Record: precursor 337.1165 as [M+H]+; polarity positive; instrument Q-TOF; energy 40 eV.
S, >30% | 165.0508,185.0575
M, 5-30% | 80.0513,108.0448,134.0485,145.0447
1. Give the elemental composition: C17H15F3N2O2
2. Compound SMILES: O=C(NC1(C(F)(F)F)CCc2ccccc21)c1cc(C2CC2)no1
3. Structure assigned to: 3-cyclopropyl-N-[1-(trifluoromethyl)-2,3-dihydro-1H-inden-1-yl]-1,2-oxazole-5-carboxamide
